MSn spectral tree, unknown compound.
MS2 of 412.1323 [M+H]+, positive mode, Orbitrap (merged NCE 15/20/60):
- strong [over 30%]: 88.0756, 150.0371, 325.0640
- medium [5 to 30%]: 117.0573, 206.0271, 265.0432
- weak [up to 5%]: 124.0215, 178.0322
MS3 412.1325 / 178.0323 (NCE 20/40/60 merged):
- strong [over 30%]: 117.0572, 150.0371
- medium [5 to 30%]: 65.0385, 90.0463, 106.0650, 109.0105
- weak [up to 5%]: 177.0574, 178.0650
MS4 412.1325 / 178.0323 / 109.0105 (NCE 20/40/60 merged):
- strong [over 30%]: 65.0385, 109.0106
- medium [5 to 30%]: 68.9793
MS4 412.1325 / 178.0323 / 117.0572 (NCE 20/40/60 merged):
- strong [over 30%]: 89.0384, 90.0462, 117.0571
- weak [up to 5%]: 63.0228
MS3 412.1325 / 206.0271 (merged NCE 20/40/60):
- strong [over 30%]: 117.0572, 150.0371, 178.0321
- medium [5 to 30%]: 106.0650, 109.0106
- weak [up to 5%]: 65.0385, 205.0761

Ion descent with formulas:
C21H22N3O4S+, minus C12H14N2O3 gives C9H8NOS+, minus C3H3NO gives C6H5S+
C21H22N3O4S+, minus C12H14N2O3 gives C9H8NOS+, minus CHOS gives C8H7N+
C21H22N3O4S+, minus C11H14N2O2 gives C10H8NO2S+
Formula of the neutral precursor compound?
C21H21N3O4S
Putative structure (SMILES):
O=C(CN1C(=O)CSc2ccccc21)Nc1ccccc1C(=O)N1CCOCC1
